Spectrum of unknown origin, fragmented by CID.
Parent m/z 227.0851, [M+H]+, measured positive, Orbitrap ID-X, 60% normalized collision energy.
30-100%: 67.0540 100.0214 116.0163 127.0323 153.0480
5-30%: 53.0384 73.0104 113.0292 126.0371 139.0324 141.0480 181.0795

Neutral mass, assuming [M+H]+: 227.0851 - 1.0073 = 226.0778 Da.
The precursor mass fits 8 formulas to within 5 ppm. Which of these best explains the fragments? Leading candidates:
C10H14N2O2S +1.0 ppm, 100%
C18H10 -1.9 ppm, 16%
C7H15FN2O3S -4.1 ppm, 52%
C5H15ClN6S +4.8 ppm, 35%
On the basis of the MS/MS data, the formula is C10H14N2O2S (+1.0 ppm; 5 rings and double bonds).
MS2 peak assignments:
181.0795 C9H13N2S+, loss of formic acid (or H2O + CO) (CH2O2)
153.0480 C7H9N2S+, loss of C3H6O2 (methyl acetate or propionic acid)
141.0480 C6H9N2S+, loss of C4H6O2
139.0324 C6H7N2S+, loss of C4H8O2
127.0323 C5H7N2S+, loss of C5H8O2
126.0371 C6H8NS+, loss of C4H7NO2
100.0214 C4H6NS+, loss of C6H9NO2
67.0540 C5H7+, loss of C5H8N2O2S
53.0384 C4H5+, loss of C6H10N2O2S
Each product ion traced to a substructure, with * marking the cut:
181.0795 *C1CCCN(c2nc(C)cs2)C1
100.0214 *c1nc(C)cs1
Identification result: 1-(4-methyl-1,3-thiazol-2-yl)piperidine-3-carboxylic acid (C10H14N2O2S) with SMILES Cc1csc(N2CCCC(C(=O)O)C2)n1.
